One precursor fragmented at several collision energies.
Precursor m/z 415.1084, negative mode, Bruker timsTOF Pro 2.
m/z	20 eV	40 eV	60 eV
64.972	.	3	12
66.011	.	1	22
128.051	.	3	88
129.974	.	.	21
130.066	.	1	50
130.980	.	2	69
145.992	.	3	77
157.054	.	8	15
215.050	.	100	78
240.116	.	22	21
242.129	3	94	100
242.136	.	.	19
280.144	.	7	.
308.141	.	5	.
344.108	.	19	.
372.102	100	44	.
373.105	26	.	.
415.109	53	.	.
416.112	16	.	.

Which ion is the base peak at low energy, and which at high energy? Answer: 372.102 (C18H18N3O4S-) and 242.129 (C14H16N3O-), respectively.
ADDUCT	[M-H]-
FORMULA	C19H20N4O5S
SMILES	NC(=O)c1ccc(S(=O)(=O)N2CCN(C(=O)Cc3c[nH]c4ccccc34)CC2)o1
NAME	5-({4-[2-(1H-indol-3-yl)acetyl]piperazin-1-yl}sulfonyl)furan-2-carboxamide
